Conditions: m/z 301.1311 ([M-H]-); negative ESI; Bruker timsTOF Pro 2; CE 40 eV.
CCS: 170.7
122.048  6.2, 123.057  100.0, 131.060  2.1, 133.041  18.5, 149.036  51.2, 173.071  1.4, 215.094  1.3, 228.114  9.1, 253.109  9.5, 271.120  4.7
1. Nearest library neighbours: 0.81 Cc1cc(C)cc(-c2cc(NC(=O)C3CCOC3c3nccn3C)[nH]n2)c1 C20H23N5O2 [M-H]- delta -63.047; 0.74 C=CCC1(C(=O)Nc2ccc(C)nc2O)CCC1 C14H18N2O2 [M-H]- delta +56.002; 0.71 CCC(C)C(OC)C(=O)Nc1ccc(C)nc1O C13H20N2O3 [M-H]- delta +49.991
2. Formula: C15H18N4O3
3. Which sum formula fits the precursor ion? C15H17N4O3-
4. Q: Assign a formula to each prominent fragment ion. 253.109 C14H13N4O-; 149.036 C7H5N2O2-; 133.041 C7H5N2O-; 123.057 C6H7N2O-; 122.048 C6H6N2O-
5. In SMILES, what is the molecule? Cc1ccc(O)c(NC(=O)C2CCOC2c2ccnn2C)n1
